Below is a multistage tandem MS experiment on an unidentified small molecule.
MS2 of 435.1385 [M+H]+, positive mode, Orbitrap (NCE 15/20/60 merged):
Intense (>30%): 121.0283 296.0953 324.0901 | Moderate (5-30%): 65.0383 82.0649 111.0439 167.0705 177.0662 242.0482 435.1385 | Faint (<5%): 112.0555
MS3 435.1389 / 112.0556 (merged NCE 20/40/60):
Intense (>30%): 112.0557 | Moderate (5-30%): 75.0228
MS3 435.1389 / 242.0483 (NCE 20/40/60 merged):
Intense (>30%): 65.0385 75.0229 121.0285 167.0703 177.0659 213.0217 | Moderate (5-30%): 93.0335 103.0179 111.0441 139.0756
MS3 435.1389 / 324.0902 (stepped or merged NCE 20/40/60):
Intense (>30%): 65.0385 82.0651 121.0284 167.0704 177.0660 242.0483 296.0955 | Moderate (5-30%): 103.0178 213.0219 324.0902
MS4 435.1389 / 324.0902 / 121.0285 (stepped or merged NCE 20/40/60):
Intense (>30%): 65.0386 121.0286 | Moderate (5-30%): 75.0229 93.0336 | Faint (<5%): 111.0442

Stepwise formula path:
C21H24FN2O5S+, minus C15H17NO5S gives C6H7FN+
C21H24FN2O5S+, minus C11H12FNO gives C10H12NO4S+
C21H24FN2O5S+, minus C6H6FN gives C15H18NO5S+, minus C8H13NO3S gives C7H5O2+
- What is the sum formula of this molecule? C21H23FN2O5S
- Structure, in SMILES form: CCOC(=O)c1cccc(S(=O)(=O)N2CCC(C(=O)Nc3ccc(F)cc3)CC2)c1
